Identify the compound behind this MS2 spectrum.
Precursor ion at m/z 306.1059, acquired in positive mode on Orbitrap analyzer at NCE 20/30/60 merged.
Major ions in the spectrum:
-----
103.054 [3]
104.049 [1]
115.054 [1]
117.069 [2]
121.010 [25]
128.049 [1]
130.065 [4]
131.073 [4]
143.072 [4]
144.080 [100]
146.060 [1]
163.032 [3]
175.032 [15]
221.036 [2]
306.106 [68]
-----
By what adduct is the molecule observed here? [M+H]+. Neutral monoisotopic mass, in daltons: 305.0987. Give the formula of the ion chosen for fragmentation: C18H16N3S+. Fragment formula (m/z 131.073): C9H9N+. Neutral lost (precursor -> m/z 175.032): C9H9N. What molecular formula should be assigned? C18H15N3S. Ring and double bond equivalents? 13. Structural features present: benzene ring; indole. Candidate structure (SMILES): Cc1cc2ccccc2n1Cc1nnc(-c2ccccc2)s1.
